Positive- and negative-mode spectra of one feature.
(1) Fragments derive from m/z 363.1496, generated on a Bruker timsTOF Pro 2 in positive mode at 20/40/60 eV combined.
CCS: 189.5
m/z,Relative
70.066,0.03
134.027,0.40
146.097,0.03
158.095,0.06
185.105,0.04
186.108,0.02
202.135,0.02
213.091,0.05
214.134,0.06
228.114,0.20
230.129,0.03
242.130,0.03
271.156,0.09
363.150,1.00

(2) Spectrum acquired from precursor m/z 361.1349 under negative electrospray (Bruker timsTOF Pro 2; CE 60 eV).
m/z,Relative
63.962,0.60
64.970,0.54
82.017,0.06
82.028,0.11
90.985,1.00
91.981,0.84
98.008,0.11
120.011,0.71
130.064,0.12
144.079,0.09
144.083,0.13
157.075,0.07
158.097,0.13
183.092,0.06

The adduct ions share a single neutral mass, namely 362.1423 from 363.1496 as [M+H]+, 362.1422 from 361.1349 as [M-H]-.
Which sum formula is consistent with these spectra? C17H22N4O3S. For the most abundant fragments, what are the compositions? from the [M-H]- precursor, 120.011 C3H6NO2S-, 91.981 CH2NO2S-, 90.985 C2H3O2S-, 64.970 HO2S-, 63.962 O2S-. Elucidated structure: Cc1ccc(C)c(-n2ncc(NC(=O)CN3CCCS3(=O)=O)c2C)c1.
